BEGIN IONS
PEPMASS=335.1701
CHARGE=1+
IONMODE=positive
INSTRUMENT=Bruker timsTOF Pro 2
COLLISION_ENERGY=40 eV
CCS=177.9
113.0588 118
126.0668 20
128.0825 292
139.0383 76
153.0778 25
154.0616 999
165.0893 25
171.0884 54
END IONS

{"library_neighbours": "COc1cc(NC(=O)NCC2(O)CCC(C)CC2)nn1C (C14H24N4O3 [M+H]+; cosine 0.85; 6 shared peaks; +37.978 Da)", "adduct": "[M+H]+", "candidate_formulas": "C15H26O8 (+0.2 ppm), C14H21F3N4O2 (+3.5 ppm), C8H24ClFN8O3 (-4.7 ppm), C14H27N2O5P (-8.8 ppm), C15H27ClN2O4 (-9.3 ppm); 35 CHNOPSFCl formulas within 10 ppm", "formula": "C14H21F3N4O2", "fragments": "171.0884 C6H11N4O2+, 154.0616 C6H8N3O2+, 128.0825 C5H10N3O+", "smiles": "C1CCCC(NC(=O)Nc2cc(OC)n(C)n2)C1CC(F)(F)F", "name": "3-(5-methoxy-1-methyl-1H-pyrazol-3-yl)-1-[(1S,2S)-2-(2,2,2-trifluoroethyl)cyclohexyl]urea"}
